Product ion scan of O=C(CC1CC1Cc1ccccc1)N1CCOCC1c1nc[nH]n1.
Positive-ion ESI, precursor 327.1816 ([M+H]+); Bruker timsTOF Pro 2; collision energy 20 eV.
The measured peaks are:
155.094, 100 / 327.182, 45 / 86.061, 17 / 173.097, 14 / 145.102, 8 / 131.086, 5
Collision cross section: 171.1
